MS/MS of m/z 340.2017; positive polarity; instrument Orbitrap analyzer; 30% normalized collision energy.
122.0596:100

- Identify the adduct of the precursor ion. [M+H]+
- neutral_monoisotopic_mass: 339.1947
- Candidate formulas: C20H25N3O2 (-0.7 ppm), C13H25N9S (-2.8 ppm), C15H25F4N3O (+3.1 ppm), C13H22FN9O (+3.8 ppm); 13 CHNOPSFCl formulas within 5 ppm
- Identify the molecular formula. C20H25N3O2
- Which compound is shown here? 1-{4-[(6-METHOXYPYRIDIN-3-YL)METHYL]PIPERAZIN-1-YL}-3-PHENYLPROPAN-1-ONE
- Annotated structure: c1ccccc1CCC(=O)N1CCN(Cc2ccc(OC)nc2)CC1
